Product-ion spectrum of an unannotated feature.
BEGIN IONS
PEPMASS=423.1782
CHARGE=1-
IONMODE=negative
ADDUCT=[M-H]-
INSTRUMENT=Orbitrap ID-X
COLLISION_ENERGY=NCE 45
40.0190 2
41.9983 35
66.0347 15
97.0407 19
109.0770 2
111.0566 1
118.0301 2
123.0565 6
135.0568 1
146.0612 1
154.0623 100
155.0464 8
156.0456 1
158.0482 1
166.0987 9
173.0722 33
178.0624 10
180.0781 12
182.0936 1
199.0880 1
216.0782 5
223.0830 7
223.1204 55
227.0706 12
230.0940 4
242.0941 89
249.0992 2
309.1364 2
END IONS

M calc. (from [M-H]-): 423.1782 + 1.0073 = 424.1855 Da
A 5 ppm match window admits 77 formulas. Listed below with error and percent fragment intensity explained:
C21H24N6O4 -1.0 ppm, 100%
C16H25ClN10O2 +1.0 ppm, 100%
C12H26FN10O4P -1.3 ppm, 100%
C15H25N10O3P +1.4 ppm, 100%
Tie-break: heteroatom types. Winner C21H24N6O4 (-1.0 ppm, RDBE 13); runner-up C16H25ClN10O2 needs more element kinds.
Product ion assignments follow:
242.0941 C13H12N3O2-, loss of C8H11N3O2
223.1204 C10H15N4O2-, loss of C11H8N2O2
173.0722 C10H9N2O-, loss of C11H14N4O3
154.0623 C6H8N3O2-, loss of C15H15N3O2
41.9983 CNO-, loss of C20H23N5O3; cyanate
Fragment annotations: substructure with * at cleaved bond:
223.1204 *N1CCN(c2cc(=O)n(C)c(=O)n2C)CC1
173.0722 *c1cc(-c2ccccc2OC)n[nH]1
154.0623 *N(*)c1cc(=O)n(C)c(=O)n1C
Formula C21H24N6O4 - structure COc1ccccc1-c1cc(C(=O)N2CCN(c3cc(=O)n(C)c(=O)n3C)CC2)[nH]n1.
